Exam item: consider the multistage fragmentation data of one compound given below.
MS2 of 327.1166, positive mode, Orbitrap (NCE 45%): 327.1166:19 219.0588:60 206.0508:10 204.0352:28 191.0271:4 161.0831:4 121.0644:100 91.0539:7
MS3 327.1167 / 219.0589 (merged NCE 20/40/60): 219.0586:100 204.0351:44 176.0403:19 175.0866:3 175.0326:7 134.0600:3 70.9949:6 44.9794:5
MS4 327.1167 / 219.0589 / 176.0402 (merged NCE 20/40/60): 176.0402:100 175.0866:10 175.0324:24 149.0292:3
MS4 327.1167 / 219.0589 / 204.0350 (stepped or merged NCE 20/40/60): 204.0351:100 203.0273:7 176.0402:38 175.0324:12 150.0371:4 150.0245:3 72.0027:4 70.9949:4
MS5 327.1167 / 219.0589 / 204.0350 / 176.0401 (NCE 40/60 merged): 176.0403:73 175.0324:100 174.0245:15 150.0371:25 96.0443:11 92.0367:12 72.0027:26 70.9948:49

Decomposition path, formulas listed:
C18H19N2O2S+, minus C7H8O gives C11H11N2OS+, minus C2H3O gives C9H8N2S+
C18H19N2O2S+, minus C7H8O gives C11H11N2OS+, minus CH3 gives C10H8N2OS+, minus CO gives C9H8N2S+
1. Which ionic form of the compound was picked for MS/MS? [M+H]+
2. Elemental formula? C18H18N2O2S
3. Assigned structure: c1ccc(OC)cc1Cc1csc(Nc2ccc(OC)cc2)n1
